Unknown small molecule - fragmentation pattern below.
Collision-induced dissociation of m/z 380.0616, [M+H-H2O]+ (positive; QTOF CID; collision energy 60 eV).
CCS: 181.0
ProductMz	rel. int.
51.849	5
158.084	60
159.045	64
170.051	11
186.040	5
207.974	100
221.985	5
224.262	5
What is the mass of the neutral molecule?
397.0637
Ion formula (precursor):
C16H19BrN3O3+
Product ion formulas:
207.974 C9H7BrN+
What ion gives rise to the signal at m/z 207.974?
C9H7BrN+
Loss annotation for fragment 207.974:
C7H12N2O3
What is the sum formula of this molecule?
C16H20BrN3O4
Rings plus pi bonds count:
8
Annotated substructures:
amide; alcohol; benzene ring; indole; aryl bromide
What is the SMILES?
C(O)C(CO)NC(=O)C(Cc1c[nH]c2ccc(Br)cc12)NC(C)=O
